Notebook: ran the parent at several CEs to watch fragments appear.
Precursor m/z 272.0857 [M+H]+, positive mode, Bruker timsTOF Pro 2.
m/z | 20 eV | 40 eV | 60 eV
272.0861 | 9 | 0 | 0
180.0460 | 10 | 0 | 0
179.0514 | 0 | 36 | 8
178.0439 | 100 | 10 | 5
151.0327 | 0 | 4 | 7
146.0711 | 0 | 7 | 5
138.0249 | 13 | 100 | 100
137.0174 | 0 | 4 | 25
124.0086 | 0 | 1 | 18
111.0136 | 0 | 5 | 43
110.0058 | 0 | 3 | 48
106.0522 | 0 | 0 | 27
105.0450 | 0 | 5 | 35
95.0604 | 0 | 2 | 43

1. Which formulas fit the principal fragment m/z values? 178.0439 C8H8N3S+
2. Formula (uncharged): C14H13N3OS
3. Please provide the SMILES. Cn1cc(-c2csc(COc3ccccc3)n2)cn1
4. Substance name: 4-(1-methyl-1H-pyrazol-4-yl)-2-(phenoxymethyl)-1,3-thiazole
